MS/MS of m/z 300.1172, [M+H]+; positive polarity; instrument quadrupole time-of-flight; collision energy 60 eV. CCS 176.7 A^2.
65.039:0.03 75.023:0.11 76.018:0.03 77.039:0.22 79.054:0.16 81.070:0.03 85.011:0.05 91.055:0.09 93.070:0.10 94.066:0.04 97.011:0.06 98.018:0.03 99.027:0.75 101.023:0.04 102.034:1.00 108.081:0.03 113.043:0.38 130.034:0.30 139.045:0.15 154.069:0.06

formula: C16H17N3OS
smiles: CC(C)(C)c1csc(CNC(=O)c2ccc(C#N)cc2)n1
name: N-[(4-tert-butyl-1,3-thiazol-2-yl)methyl]-4-cyanobenzamide
